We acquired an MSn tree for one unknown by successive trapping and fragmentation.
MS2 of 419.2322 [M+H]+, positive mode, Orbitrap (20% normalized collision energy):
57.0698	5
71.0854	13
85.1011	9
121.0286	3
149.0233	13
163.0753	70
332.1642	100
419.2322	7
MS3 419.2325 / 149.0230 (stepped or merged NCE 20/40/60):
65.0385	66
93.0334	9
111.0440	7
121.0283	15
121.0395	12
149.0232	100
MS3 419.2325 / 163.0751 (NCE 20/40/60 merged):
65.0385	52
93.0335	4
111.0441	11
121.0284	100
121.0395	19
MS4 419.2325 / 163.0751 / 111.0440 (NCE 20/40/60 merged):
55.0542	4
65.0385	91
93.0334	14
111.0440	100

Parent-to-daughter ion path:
C26H31N2O3+, minus C16H20N2O gives C10H11O2+, minus C4H4 gives C6H7O2+
FORMULA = C26H30N2O3
SMILES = CC(C)Oc1ccc(C(=O)NCC(c2cccc3ccccc23)N2CCOCC2)cc1
